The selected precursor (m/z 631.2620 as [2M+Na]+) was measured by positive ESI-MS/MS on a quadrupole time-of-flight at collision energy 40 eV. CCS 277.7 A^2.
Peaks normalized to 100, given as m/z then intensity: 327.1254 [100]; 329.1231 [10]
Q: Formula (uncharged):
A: C15H20N4OS
